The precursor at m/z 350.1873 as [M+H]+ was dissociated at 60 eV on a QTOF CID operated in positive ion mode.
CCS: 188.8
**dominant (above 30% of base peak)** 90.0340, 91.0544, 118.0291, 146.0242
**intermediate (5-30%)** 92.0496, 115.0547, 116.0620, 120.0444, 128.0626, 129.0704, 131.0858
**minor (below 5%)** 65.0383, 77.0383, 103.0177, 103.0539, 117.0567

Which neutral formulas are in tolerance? C21H23N3O2 (+2.9 ppm), C17H29ClFNO3 (-5.7 ppm), C18H27N3O2S (-6.8 ppm), C14H20FN9O (+7.3 ppm); 38 CHNOPSFCl formulas within 10 ppm. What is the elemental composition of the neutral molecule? C21H23N3O2. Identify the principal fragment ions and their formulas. 146.0242 C8H4NO2+; 118.0291 C7H4NO+; 116.0620 C9H8+; 91.0544 C7H7+; 90.0340 C6H4N+. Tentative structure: O=C(Nc1cccc(C(=O)N2CC(Cc3ccccc3)C2)c1)NC1CC1.
